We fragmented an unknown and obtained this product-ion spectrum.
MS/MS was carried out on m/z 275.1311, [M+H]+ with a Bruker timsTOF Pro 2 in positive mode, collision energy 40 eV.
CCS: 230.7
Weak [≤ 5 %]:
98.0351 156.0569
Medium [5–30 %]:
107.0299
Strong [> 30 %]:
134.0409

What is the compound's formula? C14H15FN4O. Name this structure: 5-[(1-tert-butyl-5-oxo-4,5-dihydro-1H-1,2,4-triazol-4-yl)methyl]-2-fluorobenzonitrile. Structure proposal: CC(C)(C)n1ncn(Cc2ccc(F)c(C#N)c2)c1=O.
